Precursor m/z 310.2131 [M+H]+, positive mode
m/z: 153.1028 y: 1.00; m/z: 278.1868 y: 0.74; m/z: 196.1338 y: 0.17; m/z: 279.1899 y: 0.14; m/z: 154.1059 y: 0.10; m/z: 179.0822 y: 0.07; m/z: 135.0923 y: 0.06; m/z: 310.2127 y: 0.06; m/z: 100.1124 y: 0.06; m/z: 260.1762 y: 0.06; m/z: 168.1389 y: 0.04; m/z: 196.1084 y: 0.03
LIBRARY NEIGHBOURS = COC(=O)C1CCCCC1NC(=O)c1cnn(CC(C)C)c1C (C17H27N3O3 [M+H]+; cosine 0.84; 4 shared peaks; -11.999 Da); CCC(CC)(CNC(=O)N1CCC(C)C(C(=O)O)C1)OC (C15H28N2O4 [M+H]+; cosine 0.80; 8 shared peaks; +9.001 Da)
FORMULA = C16H27N3O3
RDBE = 5
SMILES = C1(c2ccnn2C)OCCC1C(=O)NCC(CC)(CC)OC
INSTRUMENT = Bruker timsTOF Pro 2
COLLISION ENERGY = 20 eV
CCS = 180.7
